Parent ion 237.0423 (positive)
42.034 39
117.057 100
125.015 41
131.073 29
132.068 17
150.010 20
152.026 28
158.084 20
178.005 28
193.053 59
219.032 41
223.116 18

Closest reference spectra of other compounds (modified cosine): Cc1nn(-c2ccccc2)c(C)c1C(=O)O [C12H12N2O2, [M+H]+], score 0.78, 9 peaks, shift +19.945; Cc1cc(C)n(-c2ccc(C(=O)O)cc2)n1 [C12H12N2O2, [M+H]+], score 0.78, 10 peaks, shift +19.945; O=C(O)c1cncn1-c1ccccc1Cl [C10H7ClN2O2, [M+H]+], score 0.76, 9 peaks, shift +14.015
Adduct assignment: [M+H]+
Chemical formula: C11H9ClN2O2
Losses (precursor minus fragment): H2O (water) to 219.032; CO2 (carbon dioxide) to 193.053
Is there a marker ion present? 125.015 = chlorobenzyl
What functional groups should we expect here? carboxylic acid; benzene ring; pyrazole; aryl chloride
Putative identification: 1-(4-chlorophenyl)-3-methyl-1H-pyrazole-4-carboxylic acid
Q: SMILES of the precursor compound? Cc1nn(-c2ccc(Cl)cc2)cc1C(=O)O
Instrument: Orbitrap ID-X
Collision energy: NCE 45%
